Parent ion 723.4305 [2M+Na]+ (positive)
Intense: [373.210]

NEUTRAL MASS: 350.2206
FORMULA: C19H30N2O4
FRAGMENTS: 373.210 C19H30N2NaO4+
INSTRUMENT: Bruker timsTOF Pro 2
COLLISION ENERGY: 40 eV
CCS: 273.1
